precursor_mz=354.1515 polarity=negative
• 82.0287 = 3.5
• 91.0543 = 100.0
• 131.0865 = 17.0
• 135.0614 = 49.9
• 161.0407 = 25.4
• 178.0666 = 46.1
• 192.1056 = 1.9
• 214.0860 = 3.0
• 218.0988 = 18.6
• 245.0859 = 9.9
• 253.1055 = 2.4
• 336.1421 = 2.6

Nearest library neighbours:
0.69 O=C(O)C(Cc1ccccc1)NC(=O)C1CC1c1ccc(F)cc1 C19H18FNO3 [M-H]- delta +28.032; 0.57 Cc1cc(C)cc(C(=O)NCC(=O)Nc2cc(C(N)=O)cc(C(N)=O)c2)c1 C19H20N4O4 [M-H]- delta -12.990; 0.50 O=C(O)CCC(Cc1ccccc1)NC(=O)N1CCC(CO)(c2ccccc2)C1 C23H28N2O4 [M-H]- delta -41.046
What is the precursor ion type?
[M-H]-
Candidate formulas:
C21H22FNO3 (+1.1 ppm), C13H21N7O5 (-4.6 ppm), C16H22F5NO2 (+4.8 ppm), C21H25NO2S (-5.1 ppm), C15H24F3NO5 (-5.3 ppm); 55 CHNOPSFCl formulas within 10 ppm
Formula:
C21H22FNO3
Best-matching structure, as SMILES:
O=C(O)CCC(Cc1ccccc1)NC(=O)C1CC1c1cccc(F)c1
Which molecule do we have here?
4-{[2-(3-fluorophenyl)cyclopropyl]formamido}-5-phenylpentanoic acid
MS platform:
Bruker timsTOF Pro 2
CE:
40 eV
Collision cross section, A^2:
195.5
